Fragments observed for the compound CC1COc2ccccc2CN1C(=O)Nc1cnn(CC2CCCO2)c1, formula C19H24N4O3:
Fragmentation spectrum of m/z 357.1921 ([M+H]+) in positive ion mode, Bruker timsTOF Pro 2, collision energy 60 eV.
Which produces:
| m/z | rel. int. |
|---|---|
| 65.038 | 10 |
| 67.054 | 47 |
| 77.038 | 50 |
| 79.054 | 24 |
| 85.065 | 38 |
| 91.055 | 28 |
| 95.024 | 7 |
| 95.049 | 8 |
| 107.049 | 100 |
| 110.035 | 66 |
| 117.070 | 7 |
| 119.086 | 33 |
| 122.035 | 54 |
| 131.058 | 6 |
| 132.057 | 7 |
| 135.080 | 13 |
| 147.080 | 8 |
| 148.051 | 12 |
| 167.092 | 7 |
| 194.093 | 35 |
